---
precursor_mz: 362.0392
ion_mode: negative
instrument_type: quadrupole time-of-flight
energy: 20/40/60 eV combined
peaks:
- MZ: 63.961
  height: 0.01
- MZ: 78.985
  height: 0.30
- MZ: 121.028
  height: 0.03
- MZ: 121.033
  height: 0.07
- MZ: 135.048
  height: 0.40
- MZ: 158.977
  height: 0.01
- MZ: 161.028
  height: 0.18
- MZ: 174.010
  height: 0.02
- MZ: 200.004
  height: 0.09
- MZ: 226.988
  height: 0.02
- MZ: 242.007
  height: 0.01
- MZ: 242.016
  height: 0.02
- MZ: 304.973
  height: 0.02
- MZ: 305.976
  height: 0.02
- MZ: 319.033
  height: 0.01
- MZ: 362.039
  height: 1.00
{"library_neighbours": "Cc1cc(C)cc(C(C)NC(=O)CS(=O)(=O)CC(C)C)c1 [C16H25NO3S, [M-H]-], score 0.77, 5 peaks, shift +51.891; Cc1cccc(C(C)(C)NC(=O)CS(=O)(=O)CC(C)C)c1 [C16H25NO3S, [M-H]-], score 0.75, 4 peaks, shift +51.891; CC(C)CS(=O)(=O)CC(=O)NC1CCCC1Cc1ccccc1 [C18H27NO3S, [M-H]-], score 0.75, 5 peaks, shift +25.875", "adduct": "[M-H]-", "formula": "C15H19Cl2NO3S", "groups": "amide, sulfone, benzene ring, aryl chloride", "smiles": "CC(C)(C)S(=O)(=O)CC(=O)NC1CC1c1ccc(Cl)cc1Cl", "name": "N-[(1R,2S)-2-(2,4-dichlorophenyl)cyclopropyl]-2-(2-methylpropane-2-sulfonyl)acetamide"}
